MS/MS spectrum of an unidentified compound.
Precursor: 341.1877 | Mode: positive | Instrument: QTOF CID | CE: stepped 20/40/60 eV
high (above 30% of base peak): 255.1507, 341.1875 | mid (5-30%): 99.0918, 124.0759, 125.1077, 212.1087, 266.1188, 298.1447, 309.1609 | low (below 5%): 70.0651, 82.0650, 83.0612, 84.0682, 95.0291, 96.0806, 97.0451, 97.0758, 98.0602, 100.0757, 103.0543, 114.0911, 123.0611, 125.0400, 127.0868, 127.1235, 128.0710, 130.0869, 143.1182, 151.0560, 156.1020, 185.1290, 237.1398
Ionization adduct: [M+H]+
Which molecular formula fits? C17H25FN2O4
Compound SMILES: COCCC(=O)N1CCN(CC(O)COc2ccc(F)cc2)CC1
